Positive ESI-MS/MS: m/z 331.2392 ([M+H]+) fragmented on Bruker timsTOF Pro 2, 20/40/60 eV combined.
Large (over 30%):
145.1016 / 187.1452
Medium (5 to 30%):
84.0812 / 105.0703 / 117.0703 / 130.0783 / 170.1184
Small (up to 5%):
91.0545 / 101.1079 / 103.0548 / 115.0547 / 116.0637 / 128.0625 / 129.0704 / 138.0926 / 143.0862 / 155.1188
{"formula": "C20H30N2O2", "smiles": "COCCC(=O)N1CCC(NC2c3cc(C)ccc3CC2C)CC1"}
